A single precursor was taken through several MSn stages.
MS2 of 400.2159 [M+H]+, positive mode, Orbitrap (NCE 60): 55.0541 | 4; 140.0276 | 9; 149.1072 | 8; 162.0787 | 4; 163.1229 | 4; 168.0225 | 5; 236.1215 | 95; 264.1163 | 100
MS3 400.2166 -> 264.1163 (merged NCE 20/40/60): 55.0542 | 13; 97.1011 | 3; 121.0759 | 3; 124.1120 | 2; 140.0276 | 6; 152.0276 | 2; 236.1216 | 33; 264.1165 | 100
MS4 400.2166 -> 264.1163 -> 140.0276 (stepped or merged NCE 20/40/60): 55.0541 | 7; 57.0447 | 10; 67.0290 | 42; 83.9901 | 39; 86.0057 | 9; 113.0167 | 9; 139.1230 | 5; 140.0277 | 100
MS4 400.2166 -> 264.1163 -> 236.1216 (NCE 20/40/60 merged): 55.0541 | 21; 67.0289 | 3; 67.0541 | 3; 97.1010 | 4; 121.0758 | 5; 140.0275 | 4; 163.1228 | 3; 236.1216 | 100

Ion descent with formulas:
C21H30N5OS+ -(C8H12N2)-> C13H18N3OS+ -(C8H12O)-> C5H6N3S+
C21H30N5OS+ -(C8H12N2)-> C13H18N3OS+ -(CO)-> C12H18N3S+
FORMULA: C21H29N5OS
NAME: N-[4-(DIMETHYLAMINO)PHENYL]-2-{[6-(2-ETHYLPIPERIDIN-1-YL)PYRIMIDIN-4-YL]SULFANYL}ACETAMIDE
SMILES: CCC1CCCCN1c1cc(SCC(=O)Nc2ccc(N(C)C)cc2)ncn1
